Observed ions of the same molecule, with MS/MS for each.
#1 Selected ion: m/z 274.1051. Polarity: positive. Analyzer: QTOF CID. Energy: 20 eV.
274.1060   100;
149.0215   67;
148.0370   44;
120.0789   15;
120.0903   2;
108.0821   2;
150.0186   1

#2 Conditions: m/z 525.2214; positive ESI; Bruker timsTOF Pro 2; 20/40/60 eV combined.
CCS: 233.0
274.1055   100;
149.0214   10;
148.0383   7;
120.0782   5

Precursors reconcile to 251.1159 from 274.1051 as [M+Na]+, 251.1161 from 525.2214 as [2M+Na]+.
Formula	C13H17NO4
Fragments	from the [M+Na]+ precursor, 149.0215 C6H6NaO3+, 148.0370 C6H7NNaO2+, 120.0789 C6H11NNa+
Smiles	Cc1ccc(C(=O)NC2(C(=O)O)CCCCC2)o1
